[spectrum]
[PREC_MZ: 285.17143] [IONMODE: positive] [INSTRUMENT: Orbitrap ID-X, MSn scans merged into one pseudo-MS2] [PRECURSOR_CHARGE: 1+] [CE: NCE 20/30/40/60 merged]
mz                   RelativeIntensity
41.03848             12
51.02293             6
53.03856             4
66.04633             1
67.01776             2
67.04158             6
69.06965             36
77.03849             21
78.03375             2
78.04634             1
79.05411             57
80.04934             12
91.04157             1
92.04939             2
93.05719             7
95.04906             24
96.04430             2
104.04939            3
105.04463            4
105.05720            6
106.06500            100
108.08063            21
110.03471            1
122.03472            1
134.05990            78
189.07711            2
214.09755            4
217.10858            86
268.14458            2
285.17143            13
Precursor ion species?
[M+H]+
Which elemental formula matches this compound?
C16H20N4O
Can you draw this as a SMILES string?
CC(C1CC1)n1cc(NC(=O)c2cc[nH]c2C2CC2)cn1
